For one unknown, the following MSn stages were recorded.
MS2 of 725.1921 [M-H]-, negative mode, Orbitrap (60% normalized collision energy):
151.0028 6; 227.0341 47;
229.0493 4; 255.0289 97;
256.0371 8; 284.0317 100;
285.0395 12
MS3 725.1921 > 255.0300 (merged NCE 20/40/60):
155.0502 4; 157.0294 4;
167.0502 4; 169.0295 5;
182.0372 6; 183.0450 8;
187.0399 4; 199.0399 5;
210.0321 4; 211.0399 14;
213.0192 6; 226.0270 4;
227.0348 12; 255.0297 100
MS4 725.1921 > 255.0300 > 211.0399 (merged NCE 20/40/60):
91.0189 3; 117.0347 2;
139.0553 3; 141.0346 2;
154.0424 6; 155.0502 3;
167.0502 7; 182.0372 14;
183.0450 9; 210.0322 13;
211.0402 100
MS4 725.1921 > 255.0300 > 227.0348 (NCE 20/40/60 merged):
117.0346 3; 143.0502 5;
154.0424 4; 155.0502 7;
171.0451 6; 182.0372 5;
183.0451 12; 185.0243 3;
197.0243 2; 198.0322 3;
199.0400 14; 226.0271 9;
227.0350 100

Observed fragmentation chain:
C32H37O19- -(C18H30O14)-> C14H7O5- -(CO2)-> C13H7O3-
C32H37O19- -(C18H30O14)-> C14H7O5- -(CO)-> C13H7O4-
Give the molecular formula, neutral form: C32H38O19. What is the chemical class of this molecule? Flavonoids. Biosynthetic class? Shikimates and Phenylpropanoids > Flavonoids. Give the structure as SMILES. CC1OC(OCC2OC(Oc3c(-c4ccc(O)cc4)oc4cc(O)cc(O)c4c3=O)C(OC3OCC(O)C(O)C3O)C(O)C2O)C(O)C(O)C1O. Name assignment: Camelliaside B.
